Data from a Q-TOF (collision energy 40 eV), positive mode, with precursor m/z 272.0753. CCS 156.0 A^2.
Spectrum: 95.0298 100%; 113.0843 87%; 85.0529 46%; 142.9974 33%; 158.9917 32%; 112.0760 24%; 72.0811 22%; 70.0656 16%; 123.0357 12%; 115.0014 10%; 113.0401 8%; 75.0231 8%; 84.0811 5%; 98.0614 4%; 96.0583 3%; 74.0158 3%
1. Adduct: [M+H]+
2. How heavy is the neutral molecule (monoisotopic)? 271.0678
3. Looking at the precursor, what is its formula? C12H15FNO3S+
4. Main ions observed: 158.9917 C6H4FO2S+, 142.9974 C6H4FOS+, 113.0843 C6H11NO+, 112.0760 C6H10NO+, 95.0298 C6H4F+, 85.0529 C4H7NO+, 72.0811 C4H10N+, 70.0656 C4H8N+
5. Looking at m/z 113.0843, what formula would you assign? C6H11NO+
6. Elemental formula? C12H14FNO3S
7. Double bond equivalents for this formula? 6
8. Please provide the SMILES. O=C(CS(=O)(=O)c1ccc(F)cc1)N1CCCC1
